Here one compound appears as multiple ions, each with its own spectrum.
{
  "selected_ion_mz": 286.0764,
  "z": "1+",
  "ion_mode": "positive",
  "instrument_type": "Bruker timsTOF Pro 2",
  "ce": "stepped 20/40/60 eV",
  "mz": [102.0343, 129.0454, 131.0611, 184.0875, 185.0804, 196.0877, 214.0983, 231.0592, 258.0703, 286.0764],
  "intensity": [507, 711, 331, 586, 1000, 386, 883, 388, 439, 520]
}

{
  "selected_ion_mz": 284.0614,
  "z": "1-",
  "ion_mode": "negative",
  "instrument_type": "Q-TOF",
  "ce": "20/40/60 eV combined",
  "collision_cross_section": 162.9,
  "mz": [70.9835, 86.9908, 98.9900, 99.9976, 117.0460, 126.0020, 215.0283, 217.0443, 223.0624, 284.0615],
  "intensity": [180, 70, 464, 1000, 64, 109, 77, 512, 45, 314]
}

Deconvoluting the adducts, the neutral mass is 285.0691 from 286.0764 as [M+H]+, 285.0687 from 284.0614 as [M-H]-.
{"formula": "C13H11N5OS", "fragments": "from the [M+H]+ precursor, 131.0611 C8H7N2+, 129.0454 C8H5N2+, 102.0343 C7H4N+", "smiles": "N#Cc1ccc(N2CCC(Sc3cnn[nH]3)C2=O)cc1"}
